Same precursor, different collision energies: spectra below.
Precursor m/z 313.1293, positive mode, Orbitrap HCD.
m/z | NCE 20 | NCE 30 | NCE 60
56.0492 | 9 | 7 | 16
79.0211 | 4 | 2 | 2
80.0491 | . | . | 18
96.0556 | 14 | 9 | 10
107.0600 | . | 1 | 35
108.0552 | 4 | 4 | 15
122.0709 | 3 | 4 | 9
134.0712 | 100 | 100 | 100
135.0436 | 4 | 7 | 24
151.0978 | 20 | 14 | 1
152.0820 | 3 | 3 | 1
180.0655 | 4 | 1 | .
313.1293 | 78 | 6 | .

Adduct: [M+H]+
Fragments: 151.0978 C7H11N4+; 135.0436 C8H7O2+; 134.0712 C7H8N3+; 108.0552 C5H6N3+; 107.0600 C6H7N2+; 96.0556 C4H6N3+; 80.0491 C5H6N+; 56.0492 C3H6N+
Formula: C16H16N4O3
Smiles: O=C(Cc1ccc2c(c1)OCO2)N1CC(Nc2ccncn2)C1
